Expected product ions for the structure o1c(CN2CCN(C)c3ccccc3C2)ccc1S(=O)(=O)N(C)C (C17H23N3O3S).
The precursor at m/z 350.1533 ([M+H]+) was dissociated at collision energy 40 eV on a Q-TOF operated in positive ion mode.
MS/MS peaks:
96.081 26
118.066 50
120.081 28
121.089 24
124.076 999
131.073 51
132.082 74
133.084 40
134.084 24
134.097 157
146.097 93
147.093 237
148.113 61
161.108 41
